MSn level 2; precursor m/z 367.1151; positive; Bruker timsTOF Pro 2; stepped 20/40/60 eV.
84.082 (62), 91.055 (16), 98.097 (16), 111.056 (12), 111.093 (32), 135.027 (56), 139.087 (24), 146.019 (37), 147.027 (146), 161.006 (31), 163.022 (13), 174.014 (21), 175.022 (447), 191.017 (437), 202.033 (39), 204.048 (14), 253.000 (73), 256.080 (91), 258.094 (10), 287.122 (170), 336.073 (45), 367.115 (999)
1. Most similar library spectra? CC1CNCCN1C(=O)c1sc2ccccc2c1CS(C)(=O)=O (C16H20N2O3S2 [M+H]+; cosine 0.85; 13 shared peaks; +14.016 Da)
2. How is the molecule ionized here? [M+H]+
3. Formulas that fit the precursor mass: C12H25F2O6PS (+0.2 ppm), C17H22N2O3S2 (+1.7 ppm), C12H12F2N10O2 (-9.4 ppm); 130 CHNOPSFCl formulas within 10 ppm
4. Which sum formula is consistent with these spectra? C17H22N2O3S2
5. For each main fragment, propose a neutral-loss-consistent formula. 336.073 C16H18NO3S2+; 287.122 C16H19N2OS+; 256.080 C15H14NOS+; 253.000 C11H9O3S2+; 175.022 C10H7OS+; 147.027 C9H7S+; 135.027 C8H7S+; 84.082 C5H10N+
6. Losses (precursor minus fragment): CH5N (methylamine) to 336.073
7. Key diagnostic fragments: 84.082 = tetrahydropyridinium (piperidine type)
8. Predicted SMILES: CNC1CCCN(C(=O)c2sc3ccccc3c2CS(C)(=O)=O)C1
9. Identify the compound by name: 1-[3-(methanesulfonylmethyl)-1-benzothiophene-2-carbonyl]-N-methylpiperidin-3-amine
